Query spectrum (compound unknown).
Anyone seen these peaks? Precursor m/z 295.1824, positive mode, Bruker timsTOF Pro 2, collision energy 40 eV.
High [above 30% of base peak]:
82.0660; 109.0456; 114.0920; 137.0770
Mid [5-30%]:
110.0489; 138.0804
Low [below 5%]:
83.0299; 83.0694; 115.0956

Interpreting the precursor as [M+H]+ gives M = 295.1824 - 1.0073, i.e. 294.1751 Da.
A 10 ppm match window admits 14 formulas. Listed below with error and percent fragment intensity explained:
C9H23FN8S +0.3 ppm, 50%
C16H23FN2O2 +2.6 ppm, 98%
C16H26N2OS -5.0 ppm, 98%
C9H20F2N8O +7.9 ppm, 50%
C11H26N4O3S +8.7 ppm, 95%
The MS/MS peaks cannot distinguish C16H23FN2O2 from C16H26N2OS. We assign C16H23FN2O2 (+2.6 ppm error, RDBE 6).
Consistent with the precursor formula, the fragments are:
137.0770 C9H10F+, loss of C7H14N2O2
114.0920 C6H12NO+, loss of C10H12FNO
109.0456 C7H6F+, loss of C9H18N2O2; fluorobenzyl
82.0660 C5H8N+, loss of C11H16FNO2
Q: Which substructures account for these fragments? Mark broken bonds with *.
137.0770 *C(C)(C)c1ccc(F)cc1
114.0920 *C1CC(OC)CN1C
82.0660 *C1CC(*)N(C)C1
What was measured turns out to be COC1CC(C(=O)NC(C)(C)c2ccc(F)cc2)N(C)C1, i.e. C16H23FN2O2.
